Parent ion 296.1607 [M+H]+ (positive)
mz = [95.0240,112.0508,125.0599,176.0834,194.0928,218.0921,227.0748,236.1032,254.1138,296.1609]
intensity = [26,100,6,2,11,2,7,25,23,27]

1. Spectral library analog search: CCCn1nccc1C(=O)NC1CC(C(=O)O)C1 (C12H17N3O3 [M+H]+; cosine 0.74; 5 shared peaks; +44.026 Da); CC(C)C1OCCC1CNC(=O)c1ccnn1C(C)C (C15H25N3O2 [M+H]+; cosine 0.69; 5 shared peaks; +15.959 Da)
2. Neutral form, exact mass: 295.1532
3. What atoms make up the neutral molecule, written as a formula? C14H21N3O4
4. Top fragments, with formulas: 254.1138 C11H16N3O4+, 236.1032 C11H14N3O3+, 194.0928 C9H12N3O2+, 112.0508 C4H6N3O+, 95.0240 C4H3N2O+
5. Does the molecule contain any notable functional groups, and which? carboxylic acid; amide; pyrazole
6. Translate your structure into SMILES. CC(C)n1nccc1C(=O)NC1(CC(=O)O)CCOCC1
7. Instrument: Bruker timsTOF Pro 2
8. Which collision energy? 20 eV
9. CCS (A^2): 169.6
